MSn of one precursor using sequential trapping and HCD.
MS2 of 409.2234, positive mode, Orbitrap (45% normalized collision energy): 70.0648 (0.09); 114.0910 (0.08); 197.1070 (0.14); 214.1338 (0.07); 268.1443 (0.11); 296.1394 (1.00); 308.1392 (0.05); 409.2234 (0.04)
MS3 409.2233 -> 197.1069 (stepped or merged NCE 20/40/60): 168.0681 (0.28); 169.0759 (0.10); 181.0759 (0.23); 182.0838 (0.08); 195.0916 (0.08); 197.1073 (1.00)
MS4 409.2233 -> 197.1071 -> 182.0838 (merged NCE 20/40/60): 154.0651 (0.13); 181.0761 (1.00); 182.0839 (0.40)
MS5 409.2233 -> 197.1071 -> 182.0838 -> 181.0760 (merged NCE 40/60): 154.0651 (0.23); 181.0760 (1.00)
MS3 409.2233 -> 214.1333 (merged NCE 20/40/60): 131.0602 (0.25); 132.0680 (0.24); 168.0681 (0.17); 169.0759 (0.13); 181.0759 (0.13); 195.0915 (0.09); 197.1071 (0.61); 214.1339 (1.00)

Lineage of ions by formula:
C23H29N4O3+ -(C10H16N2O3)-> C13H13N2+ -(CH3)-> C12H10N2+ -(H)-> C12H9N2+
C23H29N4O3+ -(C10H13NO3)-> C13H16N3+
Precursor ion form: [M+H]+. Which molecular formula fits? C23H28N4O3. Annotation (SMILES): O=C(C1CC(=O)N(C2CCOCC2)C1)N1CCC(c2ccc3cccnc3n2)CC1.
